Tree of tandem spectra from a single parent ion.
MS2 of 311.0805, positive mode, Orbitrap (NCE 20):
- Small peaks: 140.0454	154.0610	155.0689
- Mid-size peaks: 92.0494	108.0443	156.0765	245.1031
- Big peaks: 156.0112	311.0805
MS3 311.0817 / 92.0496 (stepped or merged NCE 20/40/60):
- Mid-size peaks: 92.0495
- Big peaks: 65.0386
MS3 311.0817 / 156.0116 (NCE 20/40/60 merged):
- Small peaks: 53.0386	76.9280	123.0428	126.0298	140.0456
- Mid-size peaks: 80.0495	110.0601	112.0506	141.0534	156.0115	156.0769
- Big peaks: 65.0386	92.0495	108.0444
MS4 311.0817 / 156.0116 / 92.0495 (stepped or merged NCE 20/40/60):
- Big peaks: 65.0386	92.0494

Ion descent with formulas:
C12H15N4O4S+, minus C6H9N3O4S gives C6H6N+
C12H15N4O4S+, minus C6H9N3O2 gives C6H6NO2S+, minus O2S gives C6H6N+
adduct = [M+H]+
formula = C12H14N4O4S
smiles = COc1ncnc(NS(=O)(=O)c2ccc(N)cc2)c1OC
name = Sulfadoxine
